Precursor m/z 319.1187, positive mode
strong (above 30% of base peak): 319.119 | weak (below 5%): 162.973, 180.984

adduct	[M+H]+
formula	C18H14N4O2
instrument	Orbitrap ID-X
collision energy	NCE 20
